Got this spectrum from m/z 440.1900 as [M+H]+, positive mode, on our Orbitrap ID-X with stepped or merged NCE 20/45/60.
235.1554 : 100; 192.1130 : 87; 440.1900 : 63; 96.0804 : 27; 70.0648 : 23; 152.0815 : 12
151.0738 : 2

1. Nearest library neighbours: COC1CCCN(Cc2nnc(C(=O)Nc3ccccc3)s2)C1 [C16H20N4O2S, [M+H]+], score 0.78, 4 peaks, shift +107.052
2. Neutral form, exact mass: 439.1831
3. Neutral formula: C20H24F3N5O3
4. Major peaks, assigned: 235.1554 C12H19N4O+, 192.1130 C10H14N3O+, 152.0815 C7H10N3O+, 96.0804 C6H10N+, 70.0648 C4H8N+
5. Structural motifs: amide; tertiary amine; benzene ring; piperidine; trifluoromethyl
6. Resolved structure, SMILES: Cn1nc(C2CCN(CC(=O)Nc3ccc(OC(F)(F)F)cc3)CC2)n(C2CC2)c1=O
